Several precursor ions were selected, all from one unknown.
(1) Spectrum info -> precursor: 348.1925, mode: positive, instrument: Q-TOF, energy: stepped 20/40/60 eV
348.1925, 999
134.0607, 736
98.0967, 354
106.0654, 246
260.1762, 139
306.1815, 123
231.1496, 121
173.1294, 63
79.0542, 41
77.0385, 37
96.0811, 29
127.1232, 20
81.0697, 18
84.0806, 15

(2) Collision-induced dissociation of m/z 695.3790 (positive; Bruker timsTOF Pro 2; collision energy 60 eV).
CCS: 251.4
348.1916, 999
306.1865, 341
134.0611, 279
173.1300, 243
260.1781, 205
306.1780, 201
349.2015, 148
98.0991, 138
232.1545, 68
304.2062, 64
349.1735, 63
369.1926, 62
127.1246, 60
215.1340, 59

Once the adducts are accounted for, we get 347.1852 from 348.1925 as [M+H]+, 347.1859 from 695.3790 as [2M+H]+.
Which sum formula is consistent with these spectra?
C18H25N3O4
Annotate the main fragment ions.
from the [M+H]+ precursor, 306.1815 C16H24N3O3+, 260.1762 C15H22N3O+, 134.0607 C8H8NO+, 106.0654 C7H8N+, 98.0967 C6H12N+
Q: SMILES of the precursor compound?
CC(=O)N(CC(=O)O)C1CCCN(C(=O)Cc2ccc(C)nc2)CC1
